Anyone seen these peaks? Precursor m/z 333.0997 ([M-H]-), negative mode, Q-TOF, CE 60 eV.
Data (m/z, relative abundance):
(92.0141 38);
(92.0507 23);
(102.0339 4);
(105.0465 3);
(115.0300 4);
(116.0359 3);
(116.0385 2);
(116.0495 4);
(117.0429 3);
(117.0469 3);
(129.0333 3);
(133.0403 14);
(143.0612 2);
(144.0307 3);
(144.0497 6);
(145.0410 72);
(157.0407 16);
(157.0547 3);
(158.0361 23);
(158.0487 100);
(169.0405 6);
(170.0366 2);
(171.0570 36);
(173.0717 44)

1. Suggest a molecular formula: C18H14N4O3
2. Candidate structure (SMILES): C#CCNC(=O)c1ccccc1NC(=O)c1cc(-c2ccco2)[nH]n1
